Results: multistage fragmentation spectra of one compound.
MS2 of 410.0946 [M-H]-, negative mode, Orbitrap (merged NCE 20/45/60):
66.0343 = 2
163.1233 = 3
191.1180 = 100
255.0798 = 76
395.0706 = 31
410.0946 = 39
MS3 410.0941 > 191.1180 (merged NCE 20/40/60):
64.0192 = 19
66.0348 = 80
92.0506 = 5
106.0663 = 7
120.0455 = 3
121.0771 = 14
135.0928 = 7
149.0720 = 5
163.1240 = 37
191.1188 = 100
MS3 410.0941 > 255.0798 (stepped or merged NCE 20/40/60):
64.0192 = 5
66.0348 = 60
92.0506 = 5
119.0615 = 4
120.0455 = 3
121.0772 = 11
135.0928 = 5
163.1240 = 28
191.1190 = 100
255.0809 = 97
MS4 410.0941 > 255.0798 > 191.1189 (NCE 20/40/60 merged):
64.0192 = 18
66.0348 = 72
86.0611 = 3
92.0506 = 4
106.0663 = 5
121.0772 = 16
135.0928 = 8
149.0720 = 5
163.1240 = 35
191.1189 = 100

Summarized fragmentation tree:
C18H21ClN3O4S- -(C7H6ClNO3S)-> C11H15N2O-
{"formula": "C18H22ClN3O4S", "name": "N-(3-CHLORO-4-METHOXYPHENYL)-1-OXO-2-(PROPAN-2-YL)-1H,2H,3H,4H,5H-PYRROLO[1,2-A][1,4]DIAZEPINE-8-SULFONAMIDE", "smiles": "COc1ccc(NS(=O)(=O)c2cc3n(c2)CCCN(C(C)C)C3=O)cc1Cl"}
